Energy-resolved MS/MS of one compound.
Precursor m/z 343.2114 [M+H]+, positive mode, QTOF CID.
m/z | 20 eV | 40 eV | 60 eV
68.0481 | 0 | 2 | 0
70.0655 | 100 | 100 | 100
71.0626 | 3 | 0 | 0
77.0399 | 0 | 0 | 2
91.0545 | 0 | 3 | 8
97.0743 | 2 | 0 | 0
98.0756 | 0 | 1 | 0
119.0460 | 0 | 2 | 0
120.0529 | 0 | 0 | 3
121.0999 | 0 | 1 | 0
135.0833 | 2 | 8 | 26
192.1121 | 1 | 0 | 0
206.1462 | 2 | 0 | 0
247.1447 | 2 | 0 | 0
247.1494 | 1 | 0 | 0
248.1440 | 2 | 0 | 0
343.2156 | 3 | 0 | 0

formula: C19H26N4O2
smiles: COc1ccc(CNC(=O)N2CCCC2c2c(C)n[nH]c2C)cc1C
